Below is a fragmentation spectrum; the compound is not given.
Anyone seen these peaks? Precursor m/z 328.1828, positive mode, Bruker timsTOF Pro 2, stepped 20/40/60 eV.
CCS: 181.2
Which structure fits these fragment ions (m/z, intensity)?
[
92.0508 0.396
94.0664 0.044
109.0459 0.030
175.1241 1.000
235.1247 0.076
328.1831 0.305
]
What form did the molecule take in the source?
[M+H]+
Neutral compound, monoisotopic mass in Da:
327.1747
Can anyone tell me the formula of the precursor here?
C19H23FN3O+
What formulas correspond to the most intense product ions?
235.1247 C13H16FN2O+
Formula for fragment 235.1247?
C13H16FN2O+
Precursor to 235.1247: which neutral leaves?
C6H7N
Any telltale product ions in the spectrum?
109.0459 = fluorobenzyl
Which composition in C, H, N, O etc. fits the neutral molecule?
C19H22FN3O
Index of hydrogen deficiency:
10
Groups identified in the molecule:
amide, tertiary amine, benzene ring, pyridine, piperidine, aryl fluoride
Resolved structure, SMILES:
O=C(NCc1ccc(F)cc1)C1CCCCN1Cc1cccnc1
